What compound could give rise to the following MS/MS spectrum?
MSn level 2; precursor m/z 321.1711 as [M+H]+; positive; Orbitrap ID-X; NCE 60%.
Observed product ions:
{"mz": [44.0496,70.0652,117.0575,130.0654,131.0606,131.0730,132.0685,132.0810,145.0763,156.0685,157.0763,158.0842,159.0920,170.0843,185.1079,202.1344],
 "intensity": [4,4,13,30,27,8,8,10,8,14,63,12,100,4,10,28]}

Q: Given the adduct [M+H]+, what is the neutral mass? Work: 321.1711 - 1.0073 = 320.1638 Da.
Within 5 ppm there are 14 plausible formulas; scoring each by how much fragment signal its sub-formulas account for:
C19H20N4O +0.4 ppm, 100%
C9H18F2N10O +1.6 ppm, 81%
C16H21FN4O2 -3.2 ppm, 100%
C8H23ClF2N8O -4.1 ppm, 49%
C17H25N2O2P -4.8 ppm, 92%
Fragment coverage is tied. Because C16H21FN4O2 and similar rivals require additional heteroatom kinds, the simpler C19H20N4O is chosen (+0.4 ppm; RDBE 12).
Identify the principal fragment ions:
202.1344 C12H16N3+, loss of C7H5NO
159.0920 C10H11N2+, loss of C9H10N2O
157.0763 C10H9N2+, loss of C9H12N2O
156.0685 C10H8N2+, loss of C9H13N2O
131.0606 C8H7N2+, loss of C11H14N2O
130.0654 C9H8N+, loss of C10H13N3O
117.0575 C8H7N+, loss of C11H14N3O
The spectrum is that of iGOT1-01, C19H20N4O, SMILES O=C(Nc1ccccc1)N1CCN(c2cccc3[nH]ccc23)CC1.
